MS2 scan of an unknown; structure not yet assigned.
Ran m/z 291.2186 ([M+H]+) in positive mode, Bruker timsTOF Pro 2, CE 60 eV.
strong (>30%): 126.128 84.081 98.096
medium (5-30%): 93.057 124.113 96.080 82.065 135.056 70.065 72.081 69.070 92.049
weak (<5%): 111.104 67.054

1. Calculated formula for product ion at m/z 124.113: C8H14N+
2. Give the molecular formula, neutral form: C16H26N4O
3. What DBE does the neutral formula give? 6
4. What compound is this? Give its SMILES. CCCN1CCC(N(C)C(=O)NCc2ccncc2)CC1
